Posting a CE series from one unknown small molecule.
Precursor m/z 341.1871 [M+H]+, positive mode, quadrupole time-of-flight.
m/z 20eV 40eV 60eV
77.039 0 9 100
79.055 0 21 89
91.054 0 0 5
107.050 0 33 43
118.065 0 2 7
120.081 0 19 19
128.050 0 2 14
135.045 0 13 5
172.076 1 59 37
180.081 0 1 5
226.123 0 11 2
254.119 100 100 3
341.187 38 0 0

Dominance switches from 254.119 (C16H16NO2+) to 77.039 (C6H5+) across the collision energy range.
Elemental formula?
C20H24N2O3
Structure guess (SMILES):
O=C(C1CC1c1ccco1)N(CCN1CCOCC1)c1ccccc1
What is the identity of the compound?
2-(furan-2-yl)-N-[2-(morpholin-4-yl)ethyl]-N-phenylcyclopropane-1-carboxamide
